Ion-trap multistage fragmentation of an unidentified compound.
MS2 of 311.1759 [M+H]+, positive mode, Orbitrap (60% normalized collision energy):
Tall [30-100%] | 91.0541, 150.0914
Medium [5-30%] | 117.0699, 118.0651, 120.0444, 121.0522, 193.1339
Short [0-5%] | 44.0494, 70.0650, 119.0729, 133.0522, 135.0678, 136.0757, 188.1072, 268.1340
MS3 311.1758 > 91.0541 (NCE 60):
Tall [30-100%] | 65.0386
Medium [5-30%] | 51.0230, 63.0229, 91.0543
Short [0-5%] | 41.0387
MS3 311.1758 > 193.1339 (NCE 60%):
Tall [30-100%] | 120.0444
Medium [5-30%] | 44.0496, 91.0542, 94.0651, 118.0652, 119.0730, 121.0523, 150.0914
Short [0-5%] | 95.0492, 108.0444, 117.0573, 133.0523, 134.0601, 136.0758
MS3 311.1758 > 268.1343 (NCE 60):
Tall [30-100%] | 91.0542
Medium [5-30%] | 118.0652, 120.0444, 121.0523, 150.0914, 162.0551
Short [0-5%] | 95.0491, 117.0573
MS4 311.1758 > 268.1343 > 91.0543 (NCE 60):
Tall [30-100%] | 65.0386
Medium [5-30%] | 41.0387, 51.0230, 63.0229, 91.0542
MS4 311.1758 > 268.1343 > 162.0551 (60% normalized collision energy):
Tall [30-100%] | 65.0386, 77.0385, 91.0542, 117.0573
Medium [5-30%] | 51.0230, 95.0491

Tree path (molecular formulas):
C19H23N2O2+ -(C12H16N2O2)-> C7H7+
C19H23N2O2+ -(C8H6O)-> C11H17N2O+
C19H23N2O2+ -(C2H5N)-> C17H18NO2+ -(C10H11NO2)-> C7H7+
- Molecular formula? C19H22N2O2
- Name: PTGR2-IN-1
- Report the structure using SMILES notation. COc1ccccc1N1CCN(C(=O)Cc2ccccc2)CC1
